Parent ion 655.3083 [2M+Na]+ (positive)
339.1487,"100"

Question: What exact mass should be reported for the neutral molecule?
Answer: 316.1587
Question: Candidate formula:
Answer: C18H21FN2O2
Question: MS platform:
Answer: Bruker timsTOF Pro 2
Question: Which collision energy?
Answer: 40 eV
Question: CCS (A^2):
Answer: 243.6
